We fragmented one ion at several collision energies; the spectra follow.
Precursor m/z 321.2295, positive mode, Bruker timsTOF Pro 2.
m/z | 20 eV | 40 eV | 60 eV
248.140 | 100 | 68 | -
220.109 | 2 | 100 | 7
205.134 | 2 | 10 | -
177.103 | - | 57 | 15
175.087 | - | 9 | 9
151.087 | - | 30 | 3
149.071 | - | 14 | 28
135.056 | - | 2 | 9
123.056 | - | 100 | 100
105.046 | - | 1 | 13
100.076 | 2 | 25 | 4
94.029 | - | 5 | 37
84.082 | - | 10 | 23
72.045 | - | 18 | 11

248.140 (C13H18N3O2+) dominates at low energy and 123.056 (C6H7N2O+) at high energy.
ADDUCT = [M+H]+
FORMULA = C17H28N4O2
SMILES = CCOc1cccc(N2CCC(NC(=O)N(CC)CC)CC2)n1
